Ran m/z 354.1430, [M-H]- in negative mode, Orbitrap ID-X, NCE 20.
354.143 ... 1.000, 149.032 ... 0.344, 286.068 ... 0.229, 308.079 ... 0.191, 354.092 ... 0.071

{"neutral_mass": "355.1508", "candidate_formulas": "C17H20F3N3O2 (-1.4 ppm), C12H26FN5O2S2 (-2.6 ppm), C12H18FN9O3 (-3.9 ppm); 31 CHNOPSFCl formulas within 5 ppm", "formula": "C17H20F3N3O2", "fragments": "149.032 C5H4F3N2-", "smiles": "COc1ccc(C(C)(C)C)cc1NC(=O)c1cc(C(F)(F)F)nn1C"}
